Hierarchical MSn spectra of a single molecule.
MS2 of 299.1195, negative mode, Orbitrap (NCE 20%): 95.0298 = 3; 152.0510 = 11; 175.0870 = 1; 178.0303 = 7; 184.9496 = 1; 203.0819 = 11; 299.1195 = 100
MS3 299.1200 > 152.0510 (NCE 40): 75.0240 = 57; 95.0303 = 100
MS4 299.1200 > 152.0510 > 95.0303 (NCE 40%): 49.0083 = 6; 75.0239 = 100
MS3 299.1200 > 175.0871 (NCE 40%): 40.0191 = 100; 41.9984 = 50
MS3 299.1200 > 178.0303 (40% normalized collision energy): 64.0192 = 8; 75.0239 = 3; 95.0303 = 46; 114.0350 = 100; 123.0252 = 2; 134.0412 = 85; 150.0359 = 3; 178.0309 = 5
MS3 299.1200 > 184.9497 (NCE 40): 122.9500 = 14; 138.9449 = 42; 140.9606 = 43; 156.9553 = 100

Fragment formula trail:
C17H16FN2O2- -(C7H5FO)-> C10H11N2O-
1. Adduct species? [M-H]-
2. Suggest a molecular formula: C17H17FN2O2
3. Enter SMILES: CC(NC(=O)CNC(=O)c1cccc(F)c1)c1ccccc1
